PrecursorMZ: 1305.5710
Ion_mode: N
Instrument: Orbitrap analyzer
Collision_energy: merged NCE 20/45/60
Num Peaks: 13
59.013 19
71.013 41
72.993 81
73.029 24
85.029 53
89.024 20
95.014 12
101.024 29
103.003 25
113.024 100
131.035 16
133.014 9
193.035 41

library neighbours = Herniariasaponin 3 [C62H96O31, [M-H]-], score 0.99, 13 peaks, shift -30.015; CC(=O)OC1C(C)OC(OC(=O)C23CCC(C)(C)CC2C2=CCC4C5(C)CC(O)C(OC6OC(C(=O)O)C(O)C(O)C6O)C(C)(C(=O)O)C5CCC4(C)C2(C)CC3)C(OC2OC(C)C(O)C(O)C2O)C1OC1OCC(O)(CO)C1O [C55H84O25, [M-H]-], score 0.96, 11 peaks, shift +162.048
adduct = [M-H]-
neutral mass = 1306.5830
formula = C61H94O30
class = Lipids and lipid-like molecules > Prenol lipids > Terpene glycosides
groups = carboxylic acid, ester, alcohol, glycoside
name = Herniariasaponin 7
smiles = CC(=O)OC1C(C)OC(OC(=O)C23CCC(C)(C)CC2C2=CCC4C5(C)CC(O)C(OC6OC(C(=O)O)C(O)C(O)C6O)C(C)(C(=O)O)C5CCC4(C)C2(C)CC3)C(OC2OC(C)C(O)C(OC3OC(CO)C(O)C(O)C3O)C2O)C1OC1OCC(O)(CO)C1O
